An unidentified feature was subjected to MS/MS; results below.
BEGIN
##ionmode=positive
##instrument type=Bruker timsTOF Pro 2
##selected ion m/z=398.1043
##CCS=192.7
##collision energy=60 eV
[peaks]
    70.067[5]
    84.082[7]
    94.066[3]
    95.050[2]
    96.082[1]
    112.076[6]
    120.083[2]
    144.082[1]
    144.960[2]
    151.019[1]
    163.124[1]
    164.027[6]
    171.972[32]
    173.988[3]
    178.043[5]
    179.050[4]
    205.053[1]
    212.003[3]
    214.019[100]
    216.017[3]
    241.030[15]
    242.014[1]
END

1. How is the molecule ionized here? [M+H]+
2. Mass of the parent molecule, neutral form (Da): 397.0960
3. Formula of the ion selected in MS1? C18H22Cl2N3O3+
4. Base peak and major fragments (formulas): 241.030 C11H11Cl2N2+; 214.019 C10H10Cl2N+; 178.043 C10H9ClN+; 171.972 C7H4Cl2N+; 164.027 C9H7ClN+; 112.076 C6H10NO+; 84.082 C5H10N+; 70.067 C4H8N+
5. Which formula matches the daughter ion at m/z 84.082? C5H10N+
6. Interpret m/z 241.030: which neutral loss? C7H11NO3
7. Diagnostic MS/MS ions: 84.082 = tetrahydropyridinium (piperidine type)
8. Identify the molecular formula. C18H21Cl2N3O3
9. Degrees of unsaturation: 9
10. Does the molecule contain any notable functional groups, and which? amide; lactam; benzene ring; aryl chloride
11. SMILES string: O=C1CCCCC(C(=O)NC2CCCN(c3ccc(Cl)cc3Cl)C2=O)N1
12. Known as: N-[1-(2,4-dichlorophenyl)-2-oxopiperidin-3-yl]-7-oxoazepane-2-carboxamide
